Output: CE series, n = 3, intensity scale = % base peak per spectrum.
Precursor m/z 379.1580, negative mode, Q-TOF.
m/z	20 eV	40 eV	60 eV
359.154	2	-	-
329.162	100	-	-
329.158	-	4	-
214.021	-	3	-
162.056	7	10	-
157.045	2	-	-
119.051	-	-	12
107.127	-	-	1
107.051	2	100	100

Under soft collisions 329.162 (C17H21N4O3-) leads; under hard collisions 107.051 (C7H7O-) leads.
1. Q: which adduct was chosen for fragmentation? [M-H]-
2. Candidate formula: C18H22F2N4O3
3. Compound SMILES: Cc1noc(C2CCN(C(=O)NCCc3ccccc3OC(F)F)CC2)n1
